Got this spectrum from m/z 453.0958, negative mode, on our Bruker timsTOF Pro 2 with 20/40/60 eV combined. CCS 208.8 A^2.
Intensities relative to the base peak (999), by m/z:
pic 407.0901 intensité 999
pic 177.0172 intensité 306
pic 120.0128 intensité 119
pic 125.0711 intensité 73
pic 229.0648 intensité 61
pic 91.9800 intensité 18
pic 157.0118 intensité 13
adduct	[M+HCOO]-
candidate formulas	C19H21FN2O3S2 (-0.4 ppm), C12H18FN6O7P (+4.3 ppm), C18H18ClFN4O4 (-6.0 ppm), C16H25ClN2O4S2 (+7.8 ppm), C17H18ClFN6OS (+10.0 ppm); 228 CHNOPSFCl formulas within 10 ppm
formula	C19H21FN2O3S2
smiles	c1ccc(F)c(-c2ccc(C(=O)NC(CN3CCCS3(=O)=O)C3CC3)s2)c1
name	N-[1-cyclopropyl-2-(1,1-dioxo-1lambda6,2-thiazolidin-2-yl)ethyl]-5-(2-fluorophenyl)thiophene-2-carboxamide
